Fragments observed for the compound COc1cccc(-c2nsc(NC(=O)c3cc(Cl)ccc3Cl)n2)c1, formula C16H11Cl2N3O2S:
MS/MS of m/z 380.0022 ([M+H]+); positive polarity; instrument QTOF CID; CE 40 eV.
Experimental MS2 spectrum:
# +++ (30-100%)
172.9562
# ++ (5-30%)
144.9615	203.9444
# + (0-5%)
176.9334	246.9501
